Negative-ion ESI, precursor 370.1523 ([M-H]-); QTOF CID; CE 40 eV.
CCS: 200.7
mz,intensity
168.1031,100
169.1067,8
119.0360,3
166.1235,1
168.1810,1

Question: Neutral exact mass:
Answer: 371.1594
Question: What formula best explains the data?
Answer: C18H21N5O4
Question: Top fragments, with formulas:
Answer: 168.1031 C9H14NO2-
Question: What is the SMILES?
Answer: O=C(O)C1CC2CCCCC2N1C(=O)CCc1nc(-c2ncccn2)no1
